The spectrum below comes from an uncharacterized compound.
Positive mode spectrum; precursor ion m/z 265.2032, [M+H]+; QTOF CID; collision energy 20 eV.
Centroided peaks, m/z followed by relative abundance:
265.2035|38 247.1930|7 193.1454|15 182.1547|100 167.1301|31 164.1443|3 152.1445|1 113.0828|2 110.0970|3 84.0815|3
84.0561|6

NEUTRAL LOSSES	H2O (water) to 247.1930
FORMULA	C14H24N4O
SMILES	Cn1ncnc1CN1CC(C)(C)OC2(CCCC2)C1
